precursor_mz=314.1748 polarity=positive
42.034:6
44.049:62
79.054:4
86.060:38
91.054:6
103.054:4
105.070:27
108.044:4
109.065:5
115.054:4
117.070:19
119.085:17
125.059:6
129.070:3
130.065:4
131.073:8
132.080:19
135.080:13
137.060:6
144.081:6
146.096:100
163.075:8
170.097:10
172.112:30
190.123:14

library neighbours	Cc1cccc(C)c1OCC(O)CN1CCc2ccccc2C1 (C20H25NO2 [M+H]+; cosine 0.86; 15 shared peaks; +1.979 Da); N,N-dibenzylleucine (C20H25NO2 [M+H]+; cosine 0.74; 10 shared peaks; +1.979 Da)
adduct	[M+H]+
formula	C19H23NO3
fragments	146.096 C10H12N+; 86.060 C4H8NO+; 44.049 C2H6N+
rdbe	9
name	1-(3,4-dihydro-1H-isoquinolin-2-yl)-3-(3-methoxyphenoxy)propan-2-ol
smiles	COc1cccc(OCC(O)CN2CCc3ccccc3C2)c1
instrument	Orbitrap ID-X
collision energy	NCE 60%
